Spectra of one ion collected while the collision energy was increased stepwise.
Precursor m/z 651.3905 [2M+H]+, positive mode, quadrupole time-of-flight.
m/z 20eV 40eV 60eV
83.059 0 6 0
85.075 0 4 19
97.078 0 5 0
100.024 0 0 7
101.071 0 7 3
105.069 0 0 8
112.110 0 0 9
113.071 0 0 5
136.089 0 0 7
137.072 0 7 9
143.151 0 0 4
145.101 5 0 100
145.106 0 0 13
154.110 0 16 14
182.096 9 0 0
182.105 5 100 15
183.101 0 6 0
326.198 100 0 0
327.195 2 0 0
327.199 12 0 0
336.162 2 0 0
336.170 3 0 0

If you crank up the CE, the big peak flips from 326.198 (C18H24N5O+) to 145.101 (C11H13+).
fragments: 326.198 C18H24N5O+, 182.105 C7H12N5O+, 154.110 C6H12N5+, 145.101 C11H13+, 85.075 C4H9N2+
formula: C18H23N5O
smiles: Cc1ccc2c(c1)C(n1cc(CN3CCNC(=O)C3)nn1)CCC2
name: 4-({1-[(1R)-7-methyl-1,2,3,4-tetrahydronaphthalen-1-yl]-1H-1,2,3-triazol-4-yl}methyl)piperazin-2-one
